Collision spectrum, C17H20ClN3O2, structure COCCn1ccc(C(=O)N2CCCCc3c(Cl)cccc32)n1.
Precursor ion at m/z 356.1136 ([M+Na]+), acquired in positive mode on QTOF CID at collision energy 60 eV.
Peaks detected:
Big peaks (30-100%): 91.0547 [C7H7+] | Mid-size peaks (5-30%): 198.0607	277.0273
